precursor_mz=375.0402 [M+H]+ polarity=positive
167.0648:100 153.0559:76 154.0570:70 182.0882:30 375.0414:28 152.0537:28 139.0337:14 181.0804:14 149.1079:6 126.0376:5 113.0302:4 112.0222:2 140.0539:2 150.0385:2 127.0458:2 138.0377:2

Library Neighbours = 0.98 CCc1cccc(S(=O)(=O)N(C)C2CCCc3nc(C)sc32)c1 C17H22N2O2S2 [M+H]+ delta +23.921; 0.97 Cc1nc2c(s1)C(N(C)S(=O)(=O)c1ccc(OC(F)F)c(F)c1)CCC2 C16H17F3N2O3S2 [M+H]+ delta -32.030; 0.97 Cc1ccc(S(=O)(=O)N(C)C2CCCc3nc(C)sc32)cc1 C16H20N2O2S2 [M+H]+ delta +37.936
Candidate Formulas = C15H16ClFN2O2S2 (+0.9 ppm), C13H15N2O7PS (-2.2 ppm), C14H14O10S (+5.8 ppm), C9H14F4O9S (+9.2 ppm); 202 CHNOPSFCl formulas within 10 ppm
Formula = C15H16ClFN2O2S2
Fragments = 126.0376 C6H8NS+
Smiles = Cc1nc2c(s1)C(N(C)S(=O)(=O)c1ccc(Cl)cc1F)CCC2
Instrument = Bruker timsTOF Pro 2
Collision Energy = 40 eV
Ccs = 181.5
